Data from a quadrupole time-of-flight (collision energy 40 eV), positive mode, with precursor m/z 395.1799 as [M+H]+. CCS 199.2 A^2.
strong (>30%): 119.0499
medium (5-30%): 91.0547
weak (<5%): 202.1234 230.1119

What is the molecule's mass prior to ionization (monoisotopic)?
394.1715
Formulas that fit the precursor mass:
C18H21F3N6O (-0.7 ppm), C23H26N2O2S (+2.9 ppm), C25H27ClO2 (+6.8 ppm), C20H27F5S (-6.9 ppm), C13H28F2N2O9 (-9.3 ppm); 110 CHNOPSFCl formulas within 10 ppm
Determine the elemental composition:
C23H26N2O2S
Fragmentation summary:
202.1234 C13H16NO+; 119.0499 C8H7O+; 91.0547 C7H7+
What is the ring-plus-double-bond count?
12
Any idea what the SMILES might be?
C=CCSc1ccccc1NC(=O)C1CCCN(C(=O)c2ccc(C)cc2)C1
